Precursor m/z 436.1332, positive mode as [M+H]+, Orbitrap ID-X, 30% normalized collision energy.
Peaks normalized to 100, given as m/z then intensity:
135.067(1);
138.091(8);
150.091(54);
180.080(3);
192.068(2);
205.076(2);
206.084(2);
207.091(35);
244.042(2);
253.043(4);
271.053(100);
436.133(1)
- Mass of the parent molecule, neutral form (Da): 435.1253
- Fragment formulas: 271.053 C14H11N2O2S+, 253.043 C14H9N2OS+, 207.091 C14H11N2+, 150.091 C9H12NO+, 138.091 C8H12NO+
- State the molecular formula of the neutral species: C23H21N3O4S
- What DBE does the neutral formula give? 15
- Canonical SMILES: c1c(C)ccc(OC)c1NC(=O)CN1N=C(c2ccccc2)c2ccccc2S1(=O)=O
